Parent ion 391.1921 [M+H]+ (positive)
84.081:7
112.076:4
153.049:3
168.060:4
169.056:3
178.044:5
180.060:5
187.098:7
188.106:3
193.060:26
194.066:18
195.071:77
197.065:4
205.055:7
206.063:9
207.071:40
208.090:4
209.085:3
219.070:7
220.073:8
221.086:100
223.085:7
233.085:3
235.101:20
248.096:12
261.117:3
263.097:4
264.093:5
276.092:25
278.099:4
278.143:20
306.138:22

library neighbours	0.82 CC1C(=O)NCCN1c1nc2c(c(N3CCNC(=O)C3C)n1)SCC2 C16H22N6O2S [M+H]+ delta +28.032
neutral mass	390.1838
candidate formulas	C15H27FN6O3S (-0.3 ppm), C18H26N6O2S (+2.6 ppm), C20H27ClN4O2 (+6.6 ppm), C17H25F3N4O3 (-7.8 ppm), C26H27FS (+7.9 ppm); 94 CHNOPSFCl formulas within 10 ppm
formula	C18H26N6O2S
fragments	306.138 C14H20N5OS+, 278.143 C13H20N5S+, 276.092 C12H14N5OS+, 248.096 C11H14N5S+, 235.101 C11H15N4S+, 221.086 C10H13N4S+, 207.071 C9H11N4S+, 195.071 C8H11N4S+
rdbe	9
groups	lactam, thioether, piperazine, pyrimidine
smiles	S1CCc2nc(N3CCNC(=O)C3CC)nc(N3CCNC(=O)C3CC)c21
instrument	Bruker timsTOF Pro 2
collision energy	60 eV
ccs	197.1
